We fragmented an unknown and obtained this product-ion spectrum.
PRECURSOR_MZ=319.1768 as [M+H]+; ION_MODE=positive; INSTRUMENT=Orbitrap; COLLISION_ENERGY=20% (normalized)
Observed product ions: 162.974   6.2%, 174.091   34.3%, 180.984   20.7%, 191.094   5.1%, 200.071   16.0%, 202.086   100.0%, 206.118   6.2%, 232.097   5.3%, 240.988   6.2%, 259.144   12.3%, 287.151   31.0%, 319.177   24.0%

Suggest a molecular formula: C16H22N4O3. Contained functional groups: amide; methoxy; benzene ring. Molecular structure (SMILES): CCCNC(=O)c1nnn(-c2ccc(OCC)cc2)c1COC. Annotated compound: 1-(4-ethoxyphenyl)-5-(methoxymethyl)-N-propyl-1H-1,2,3-triazole-4-carboxamide.
